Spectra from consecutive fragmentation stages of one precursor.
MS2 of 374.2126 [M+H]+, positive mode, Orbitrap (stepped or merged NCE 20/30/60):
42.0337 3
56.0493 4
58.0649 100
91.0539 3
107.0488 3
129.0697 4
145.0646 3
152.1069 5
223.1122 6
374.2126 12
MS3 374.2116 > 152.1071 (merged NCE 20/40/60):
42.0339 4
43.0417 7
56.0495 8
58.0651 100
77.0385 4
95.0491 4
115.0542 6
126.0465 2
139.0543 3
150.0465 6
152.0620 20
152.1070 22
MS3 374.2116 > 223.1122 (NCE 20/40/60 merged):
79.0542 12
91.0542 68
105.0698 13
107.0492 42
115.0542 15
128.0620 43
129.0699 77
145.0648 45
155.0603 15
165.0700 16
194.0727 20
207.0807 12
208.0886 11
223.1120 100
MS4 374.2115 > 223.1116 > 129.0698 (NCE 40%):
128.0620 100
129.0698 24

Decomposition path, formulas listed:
C25H28NO2+ -(C16H14O)-> C9H14NO+
C25H28NO2+ -(C9H13NO)-> C16H15O+ -(C6H6O)-> C10H9+
formula: C25H27NO2
np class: Shikimates and Phenylpropanoids; Flavonoids; Chalcones
name: Endoxifen
smiles: CCC(=C(c1ccc(O)cc1)c1ccc(OCCNC)cc1)c1ccccc1
reported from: Homo sapiens
